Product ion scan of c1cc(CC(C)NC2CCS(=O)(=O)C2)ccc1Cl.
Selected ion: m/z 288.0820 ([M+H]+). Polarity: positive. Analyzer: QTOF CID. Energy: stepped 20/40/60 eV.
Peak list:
idx	mass/charge	Intensity	annotation
1	288.082	90	C13H19ClNO2S+
2	153.047	274	C9H10Cl+
3	136.043	72	C4H10NO2S+
4	125.016	999	C7H6Cl+
5	99.000	38
6	90.046	23	C7H6+
7	89.039	65	C7H5+
Collision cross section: 164.5
